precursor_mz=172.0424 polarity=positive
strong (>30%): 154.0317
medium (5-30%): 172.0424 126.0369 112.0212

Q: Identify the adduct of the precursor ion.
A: [M+H]+
Q: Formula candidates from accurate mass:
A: C7H9NO2S (-1.6 ppm), C5H3F2N5 (-3.1 ppm), C4H7F2NO4 (+4.7 ppm)
Q: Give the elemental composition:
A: C7H9NO2S
Q: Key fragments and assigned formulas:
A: 154.0317 C7H8NOS+; 126.0369 C6H8NS+; 112.0212 C5H6NS+
Q: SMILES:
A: Cc1csc(CCC(=O)O)n1
Q: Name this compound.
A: 3-(4-methyl-1,3-thiazol-2-yl)propanoic acid
Q: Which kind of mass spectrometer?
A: Orbitrap ID-X
Q: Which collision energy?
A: NCE 20
